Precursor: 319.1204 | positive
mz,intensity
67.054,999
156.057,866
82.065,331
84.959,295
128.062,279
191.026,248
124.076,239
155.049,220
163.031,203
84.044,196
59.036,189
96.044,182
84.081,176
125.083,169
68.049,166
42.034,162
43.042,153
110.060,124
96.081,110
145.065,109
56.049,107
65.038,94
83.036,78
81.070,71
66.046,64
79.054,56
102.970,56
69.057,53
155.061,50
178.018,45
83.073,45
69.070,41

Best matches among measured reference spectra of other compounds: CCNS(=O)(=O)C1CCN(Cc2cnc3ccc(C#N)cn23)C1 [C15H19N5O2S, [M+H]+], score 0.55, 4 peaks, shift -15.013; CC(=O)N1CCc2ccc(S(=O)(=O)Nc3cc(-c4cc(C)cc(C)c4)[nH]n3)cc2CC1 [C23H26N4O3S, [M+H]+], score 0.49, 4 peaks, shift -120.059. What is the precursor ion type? [M+H]+. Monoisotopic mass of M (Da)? 318.1135. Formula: C17H19ClN2O2. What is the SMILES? O(CC(=O)NCC(N)C1CC1)c1ccc(Cl)c2ccccc12. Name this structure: N-(2-amino-2-cyclopropylethyl)-2-[(4-chloronaphthalen-1-yl)oxy]acetamide. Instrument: Orbitrap ID-X. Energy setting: NCE 60.
